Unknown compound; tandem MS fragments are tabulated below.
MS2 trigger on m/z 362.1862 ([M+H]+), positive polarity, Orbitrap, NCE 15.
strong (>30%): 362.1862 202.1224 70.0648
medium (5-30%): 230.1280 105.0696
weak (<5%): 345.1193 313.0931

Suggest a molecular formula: C22H23N3O2. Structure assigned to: 1-{2-[3-(3-METHYLPHENYL)-1,2,4-OXADIAZOL-5-YL]PYRROLIDIN-1-YL}-2-PHENYLPROPAN-1-ONE. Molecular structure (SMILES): Cc1cccc(-c2noc(C3CCCN3C(=O)C(C)c3ccccc3)n2)c1.
